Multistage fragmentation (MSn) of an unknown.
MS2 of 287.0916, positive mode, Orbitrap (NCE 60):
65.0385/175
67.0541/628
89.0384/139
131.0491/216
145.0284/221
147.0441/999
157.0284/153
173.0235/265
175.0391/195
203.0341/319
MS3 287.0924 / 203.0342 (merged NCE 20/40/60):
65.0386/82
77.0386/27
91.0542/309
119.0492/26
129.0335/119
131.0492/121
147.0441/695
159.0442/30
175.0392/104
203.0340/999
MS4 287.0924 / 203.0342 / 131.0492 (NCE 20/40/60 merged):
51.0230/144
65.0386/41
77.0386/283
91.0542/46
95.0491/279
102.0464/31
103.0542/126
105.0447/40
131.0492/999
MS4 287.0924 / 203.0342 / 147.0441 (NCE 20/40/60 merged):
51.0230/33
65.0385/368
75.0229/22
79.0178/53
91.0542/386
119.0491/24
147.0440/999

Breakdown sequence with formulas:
C16H15O5+, minus C5H8O gives C11H7O4+, minus C2O2 gives C9H7O2+
{"adduct": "[M+H]+", "formula": "C16H14O5", "class": "Coumarins and derivatives / Furanocoumarins", "np_class": "Shikimates and Phenylpropanoids / Coumarins", "smiles": "CC1(C)OC1COc1c2occc2cc2ccc(=O)oc12", "name": "Heraclenin"}
